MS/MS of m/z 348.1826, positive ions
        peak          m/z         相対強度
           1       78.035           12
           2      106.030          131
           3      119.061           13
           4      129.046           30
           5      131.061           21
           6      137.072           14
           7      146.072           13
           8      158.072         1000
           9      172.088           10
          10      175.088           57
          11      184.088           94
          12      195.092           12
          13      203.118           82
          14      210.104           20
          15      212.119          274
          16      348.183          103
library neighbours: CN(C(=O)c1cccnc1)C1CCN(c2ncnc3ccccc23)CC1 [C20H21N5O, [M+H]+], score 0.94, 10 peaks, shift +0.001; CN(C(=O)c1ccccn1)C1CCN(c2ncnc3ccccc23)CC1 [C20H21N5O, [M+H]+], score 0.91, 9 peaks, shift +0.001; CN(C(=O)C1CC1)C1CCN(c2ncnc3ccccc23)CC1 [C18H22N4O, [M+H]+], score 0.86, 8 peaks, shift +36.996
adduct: [M+H]+
formula: C20H21N5O
smiles: CN(C(=O)c1ccncc1)C1CCN(c2ncnc3ccccc23)CC1
instrument: Bruker timsTOF Pro 2
collision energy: 40 eV
ccs: 186.5
